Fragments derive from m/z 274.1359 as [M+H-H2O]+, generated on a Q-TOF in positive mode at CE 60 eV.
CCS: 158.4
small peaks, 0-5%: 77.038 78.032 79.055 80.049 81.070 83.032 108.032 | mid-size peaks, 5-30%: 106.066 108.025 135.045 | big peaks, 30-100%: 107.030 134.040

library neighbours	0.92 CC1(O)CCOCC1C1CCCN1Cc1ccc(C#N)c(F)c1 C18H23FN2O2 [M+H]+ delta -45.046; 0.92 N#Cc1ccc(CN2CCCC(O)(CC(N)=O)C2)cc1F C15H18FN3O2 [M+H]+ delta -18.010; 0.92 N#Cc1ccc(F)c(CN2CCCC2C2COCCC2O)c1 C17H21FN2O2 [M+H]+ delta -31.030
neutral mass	291.1383
formula	C15H18FN3O2
smiles	C1CN(Cc2cc(F)ccc2C#N)CC(O)(CC(N)=O)C1
